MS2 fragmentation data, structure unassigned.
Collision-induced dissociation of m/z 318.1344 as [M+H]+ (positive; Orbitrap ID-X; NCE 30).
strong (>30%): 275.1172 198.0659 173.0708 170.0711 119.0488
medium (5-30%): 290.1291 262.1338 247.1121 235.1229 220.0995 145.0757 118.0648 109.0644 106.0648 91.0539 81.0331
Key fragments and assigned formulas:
118.0648 C8H8N+, 91.0539 C7H7+
Neutral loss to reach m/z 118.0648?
C10H8N4O
Best-fit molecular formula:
C18H15N5O
Which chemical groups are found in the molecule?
benzene ring
Proposed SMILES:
Cc1ccc(-c2oncc2-c2nnnn2-c2ccc(C)cc2)cc1
